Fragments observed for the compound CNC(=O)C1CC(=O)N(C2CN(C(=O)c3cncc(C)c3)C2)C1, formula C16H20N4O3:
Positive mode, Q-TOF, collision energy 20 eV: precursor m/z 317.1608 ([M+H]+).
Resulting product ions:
strong (>30%): 317.161 199.108 181.097 175.087 149.071
medium (5-30%): 180.113 169.097 155.082 143.082 126.055 120.045
weak (<5%): 299.151 204.114 140.071 124.076 114.056
